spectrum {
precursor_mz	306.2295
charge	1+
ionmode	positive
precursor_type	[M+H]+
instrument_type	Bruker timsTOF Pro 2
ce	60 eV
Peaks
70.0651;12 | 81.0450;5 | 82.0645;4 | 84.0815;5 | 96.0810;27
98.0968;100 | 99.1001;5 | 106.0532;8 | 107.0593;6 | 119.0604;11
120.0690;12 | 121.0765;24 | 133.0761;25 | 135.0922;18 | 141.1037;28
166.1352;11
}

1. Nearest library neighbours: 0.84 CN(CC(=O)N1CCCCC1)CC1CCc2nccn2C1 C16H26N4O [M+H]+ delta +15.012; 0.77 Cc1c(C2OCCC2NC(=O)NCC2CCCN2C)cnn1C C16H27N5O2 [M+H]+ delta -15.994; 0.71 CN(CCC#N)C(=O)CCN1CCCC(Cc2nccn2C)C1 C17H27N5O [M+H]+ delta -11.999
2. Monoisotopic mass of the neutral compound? 305.2216
3. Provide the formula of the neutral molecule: C16H27N5O
4. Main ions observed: 141.1037 C7H13N2O+; 135.0922 C8H11N2+; 133.0761 C8H9N2+; 121.0765 C7H9N2+; 120.0690 C7H8N2+; 98.0968 C6H12N+; 96.0810 C6H10N+; 70.0651 C4H8N+
5. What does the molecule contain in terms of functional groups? tertiary amine, urea, pyrrolidine, imidazole
6. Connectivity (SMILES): CN(CC1CCc2nccn2C1)C(=O)NCC1CCCN1C
